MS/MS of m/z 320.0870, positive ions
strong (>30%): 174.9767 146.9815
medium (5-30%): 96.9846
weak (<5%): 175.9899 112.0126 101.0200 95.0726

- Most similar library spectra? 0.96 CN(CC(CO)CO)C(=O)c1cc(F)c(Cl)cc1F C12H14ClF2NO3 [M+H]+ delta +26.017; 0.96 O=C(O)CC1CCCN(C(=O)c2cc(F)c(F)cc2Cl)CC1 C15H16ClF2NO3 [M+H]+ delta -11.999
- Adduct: [M+H]+
- Neutral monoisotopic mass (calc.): 319.0787
- Formula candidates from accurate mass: C8H22N3O4PS2 (+2.5 ppm), C14H16ClF2NO3 (+3.3 ppm), C10H15ClFN7S (+4.7 ppm), C11H20ClF2NO3S (-7.3 ppm); 64 CHNOPSFCl formulas within 10 ppm
- Empirical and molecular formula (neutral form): C14H16ClF2NO3
- Tentative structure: O=C(c1cc(F)c(Cl)cc1F)N1CC(CO)C(CCO)C1
- Which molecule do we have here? 2-[1-(4-chloro-2,5-difluorobenzoyl)-4-(hydroxymethyl)pyrrolidin-3-yl]ethan-1-ol
- Which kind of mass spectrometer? Bruker timsTOF Pro 2
- Energy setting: 60 eV
- CCS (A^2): 168.1
